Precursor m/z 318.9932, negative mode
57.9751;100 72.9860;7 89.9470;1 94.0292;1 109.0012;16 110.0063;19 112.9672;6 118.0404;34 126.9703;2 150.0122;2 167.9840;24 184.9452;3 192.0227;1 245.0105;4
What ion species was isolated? [M-H]-
Formula: C10H7F3N4OS2
Ring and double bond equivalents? 8
Structure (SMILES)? O=C(CSc1ccccn1)Nc1nnc(C(F)(F)F)s1
What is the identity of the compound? 2-(2-pyridinylsulfanyl)-N-[5-(trifluoromethyl)-1,3,4-thiadiazol-2-yl]acetamide
Instrument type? Orbitrap ID-X
Energy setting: 60% (normalized)
